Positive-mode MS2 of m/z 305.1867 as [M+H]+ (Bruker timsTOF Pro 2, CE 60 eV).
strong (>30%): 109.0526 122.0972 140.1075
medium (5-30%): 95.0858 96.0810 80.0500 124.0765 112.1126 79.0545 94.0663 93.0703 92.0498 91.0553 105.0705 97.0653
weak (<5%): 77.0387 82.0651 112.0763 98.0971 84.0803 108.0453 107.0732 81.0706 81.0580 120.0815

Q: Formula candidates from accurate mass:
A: C10H24N8OS (+0.1 ppm), C17H24N2O3 (+2.4 ppm), C16H29ClO3 (-3.6 ppm), C17H27ClF2 (+8.2 ppm); 15 CHNOPSFCl formulas within 10 ppm
Q: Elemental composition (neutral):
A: C17H24N2O3
Q: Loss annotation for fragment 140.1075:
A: C9H11NO2
Q: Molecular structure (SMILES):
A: COc1ccccc1NC(=O)CCC1CCN(C(C)=O)CC1
